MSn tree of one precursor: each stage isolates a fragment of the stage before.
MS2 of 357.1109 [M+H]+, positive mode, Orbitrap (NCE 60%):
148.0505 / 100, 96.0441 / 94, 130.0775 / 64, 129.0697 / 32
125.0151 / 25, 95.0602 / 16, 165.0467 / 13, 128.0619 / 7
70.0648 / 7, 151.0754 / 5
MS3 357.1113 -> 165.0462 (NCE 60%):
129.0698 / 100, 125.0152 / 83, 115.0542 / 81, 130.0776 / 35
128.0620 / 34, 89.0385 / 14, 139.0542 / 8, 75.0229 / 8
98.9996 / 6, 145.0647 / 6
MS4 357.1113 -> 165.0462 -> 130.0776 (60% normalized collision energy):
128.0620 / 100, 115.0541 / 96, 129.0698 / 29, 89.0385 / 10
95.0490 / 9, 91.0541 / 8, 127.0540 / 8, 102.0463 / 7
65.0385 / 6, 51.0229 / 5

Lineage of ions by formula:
C18H18ClN4O2+ -(C8H8N4O2)-> C10H10Cl+ -(Cl)-> C10H10+
FORMULA: C18H17ClN4O2
SMILES: O=C(Cn1nc2ccccn2c1=O)N1CCCC1c1ccccc1Cl
